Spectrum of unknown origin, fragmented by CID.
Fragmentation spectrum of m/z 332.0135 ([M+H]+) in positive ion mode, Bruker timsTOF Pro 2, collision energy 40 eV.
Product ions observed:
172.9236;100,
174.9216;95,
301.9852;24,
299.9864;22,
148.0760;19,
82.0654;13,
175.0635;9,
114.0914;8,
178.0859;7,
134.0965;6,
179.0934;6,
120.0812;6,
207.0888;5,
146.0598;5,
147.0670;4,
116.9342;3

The [M+H]+ assignment implies a neutral mass of 332.0135 - 1.0073 = 331.0062 Da.
The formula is C12H14BrNO5 (+2.1 ppm, RDBE 6).
Identify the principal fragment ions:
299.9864 C11H11BrNO4+, loss of methanol (CH4O)
207.0888 C11H13NO3+, loss of CH2BrO2
178.0859 C10H12NO2+, loss of C2H3BrO3
175.0635 C10H9NO2+, loss of C2H6BrO3
172.9236 C5H2BrO2+, loss of C7H13NO3
116.9342 C3H2Br+, loss of C9H13NO5
114.0914 C6H12NO+, loss of C6H3BrO4
82.0654 C5H8N+, loss of C7H7BrO5
Fragment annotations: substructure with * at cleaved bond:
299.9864 *CC1(C(=O)O)CCCN1C(=O)c1coc(Br)c1
207.0888 *c1cc(C(=O)N2CCCC2(*)COC)co1
172.9236 *C(=O)c1coc(Br)c1
114.0914 *N1CCCC1(*)COC
Everything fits O=C(O)C1(COC)CCCN1C(=O)c1coc(Br)c1, a C12H14BrNO5 molecule.
